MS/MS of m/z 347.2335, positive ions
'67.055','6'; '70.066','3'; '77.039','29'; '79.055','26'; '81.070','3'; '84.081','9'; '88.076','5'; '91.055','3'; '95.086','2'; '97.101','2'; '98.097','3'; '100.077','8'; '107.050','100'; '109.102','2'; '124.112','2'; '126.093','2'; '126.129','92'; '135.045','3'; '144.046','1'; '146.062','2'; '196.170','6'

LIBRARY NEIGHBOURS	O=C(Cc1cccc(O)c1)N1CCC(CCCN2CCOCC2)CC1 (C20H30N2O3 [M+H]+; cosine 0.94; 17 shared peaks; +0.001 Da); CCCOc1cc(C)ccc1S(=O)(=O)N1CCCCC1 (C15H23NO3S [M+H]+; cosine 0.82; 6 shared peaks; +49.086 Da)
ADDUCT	[M+H]+
NEUTRAL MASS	346.2256
FORMULA	C20H30N2O3
FRAGMENTS	126.129 C8H16N+, 107.050 C7H7O+, 77.039 C6H5+
DIAGNOSTIC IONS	100.077 = methylene-morpholinium; 91.055 = benzyl/tropylium; 84.081 = tetrahydropyridinium (piperidine type); 77.039 = phenyl
RDBE	7
SMILES	N1(CCCC2CCN(C(=O)Cc3ccccc3O)CC2)CCOCC1
INSTRUMENT	Bruker timsTOF Pro 2
COLLISION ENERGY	60 eV
CCS	174.3
